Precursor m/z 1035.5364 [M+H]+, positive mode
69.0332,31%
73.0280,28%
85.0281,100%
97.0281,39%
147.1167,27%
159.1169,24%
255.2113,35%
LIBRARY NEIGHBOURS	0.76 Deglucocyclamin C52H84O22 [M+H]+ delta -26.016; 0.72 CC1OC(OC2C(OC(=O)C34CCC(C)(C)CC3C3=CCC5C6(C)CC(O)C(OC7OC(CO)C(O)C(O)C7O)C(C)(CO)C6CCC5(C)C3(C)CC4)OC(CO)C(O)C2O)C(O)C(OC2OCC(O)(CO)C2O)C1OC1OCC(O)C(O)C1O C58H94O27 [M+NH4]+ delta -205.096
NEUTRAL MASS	1034.5298
FORMULA	C50H82O22
CLASS	Steroidal glycosides
NP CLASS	Terpenoids; Steroids; Spirostane steroids
SMILES	CC1CCC2(OC1)OC1CC3C4CCC5CC(OC6OC(CO)C(OC7OC(COC8OCC(O)C(O)C8O)C(OC8OC(CO)C(O)C(O)C8O)C(O)C7O)C(O)C6O)CCC5(C)C4CCC3(C)C1C2C
INSTRUMENT	Orbitrap ID-X
COLLISION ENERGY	NCE 60%
